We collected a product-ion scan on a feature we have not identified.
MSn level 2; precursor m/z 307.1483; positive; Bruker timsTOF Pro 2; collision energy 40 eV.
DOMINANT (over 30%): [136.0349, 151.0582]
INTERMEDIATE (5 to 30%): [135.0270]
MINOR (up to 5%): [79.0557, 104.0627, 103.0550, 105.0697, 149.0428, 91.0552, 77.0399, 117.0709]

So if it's [M+H]+, the molecule itself is 307.1483 - 1.0073 = 306.1410 Da.
Considering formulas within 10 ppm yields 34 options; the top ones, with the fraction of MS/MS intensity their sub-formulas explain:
C16H22N2O2S +2.7 ppm, 100%
C18H20F2O2 -6.9 ppm, 100%
C9H19FN8OS +7.7 ppm, 100%
C11H20F2N6S -9.1 ppm, 100%
C13H18N6O3 -9.8 ppm, 100%
Candidates C16H22N2O2S and C18H20F2O2 share identical fragment coverage; final call C16H22N2O2S (+2.7 ppm, RDBE 7).
What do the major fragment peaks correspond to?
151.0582 C9H11S+, loss of C7H12N2O2
136.0349 C8H8S+, loss of C8H15N2O2
135.0270 C8H7S+, loss of C8H16N2O2
104.0627 C8H8+, loss of C8H15N2O2S
79.0557 C6H7+, loss of C10H16N2O2S
These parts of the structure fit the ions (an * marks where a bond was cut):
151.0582 *C(C)c1ccccc1SC
104.0627 *c1ccccc1C(*)C
79.0557 *CC1C=CC(*)C1
Everything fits CSc1ccccc1C(C)NC(=O)NC1C=CC(CO)C1, a C16H22N2O2S molecule.
